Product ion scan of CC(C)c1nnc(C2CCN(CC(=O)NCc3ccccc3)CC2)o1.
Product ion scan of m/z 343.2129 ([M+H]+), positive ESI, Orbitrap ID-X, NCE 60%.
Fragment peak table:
small (0-5%):
44.0496; 70.0651; 91.0543; 98.0600; 139.0867
medium (5-30%):
165.1024; 208.1447
large (30-100%):
96.0808
